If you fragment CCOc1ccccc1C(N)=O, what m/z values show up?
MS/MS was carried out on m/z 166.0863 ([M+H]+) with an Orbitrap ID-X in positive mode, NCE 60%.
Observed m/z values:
65.038 (100, C5H5+), 121.028 (78, C7H5O2+), 111.044 (18), 95.049 (17, C6H7O+), 93.033 (17, C6H5O+), 103.054 (15, C8H7+), 91.054 (10, C7H7+), 131.049 (9, C9H7O+), 93.070 (5, C7H9+), 77.038 (5, C6H5+), 121.065 (5, C8H9O+), 55.018 (2)
